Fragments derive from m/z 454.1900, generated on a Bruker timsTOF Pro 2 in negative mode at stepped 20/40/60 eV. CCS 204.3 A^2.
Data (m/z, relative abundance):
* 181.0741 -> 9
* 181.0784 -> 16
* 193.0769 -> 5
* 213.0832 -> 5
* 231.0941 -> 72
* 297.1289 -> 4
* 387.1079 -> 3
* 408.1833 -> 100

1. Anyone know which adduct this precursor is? [M+HCOO]-
2. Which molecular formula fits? C22H24FN5O2
3. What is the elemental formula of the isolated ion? C23H25FN5O4-
4. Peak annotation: 408.1833 C22H23FN5O2-; 231.0941 C13H12FN2O-; 213.0832 C13H10FN2-
5. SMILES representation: CN(C)c1ccc(CNC(=O)C2CCOC2c2cnn(-c3ccccc3F)c2)cn1
6. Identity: (2S,3S)-N-{[6-(dimethylamino)pyridin-3-yl]methyl}-2-[1-(2-fluorophenyl)-1H-pyrazol-4-yl]oxolane-3-carboxamide
